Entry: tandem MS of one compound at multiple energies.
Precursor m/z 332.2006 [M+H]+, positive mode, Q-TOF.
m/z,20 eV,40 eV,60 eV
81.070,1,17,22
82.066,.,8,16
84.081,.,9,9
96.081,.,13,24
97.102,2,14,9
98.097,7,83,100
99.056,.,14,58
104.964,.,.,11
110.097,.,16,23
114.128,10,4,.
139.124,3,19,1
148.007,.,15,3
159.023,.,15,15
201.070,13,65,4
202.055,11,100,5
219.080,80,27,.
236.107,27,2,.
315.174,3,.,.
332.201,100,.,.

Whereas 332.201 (C15H30N3O3S+) is the most intense fragment under gentle conditions, 98.097 (C6H12N+) prevails under harsh ones.
- Assign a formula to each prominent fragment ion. 236.107 C8H18N3O3S+; 219.080 C8H15N2O3S+; 202.055 C8H12NO3S+; 201.070 C8H13N2O2S+; 148.007 C4H6NO3S+; 139.124 C8H15N2+; 114.128 C7H16N+; 110.097 C7H12N+
- What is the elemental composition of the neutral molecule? C15H29N3O3S
- Best-matching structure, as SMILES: C1CC(NS(=O)(=O)CC(=O)N2CCC(N)CC2C)CCC1C
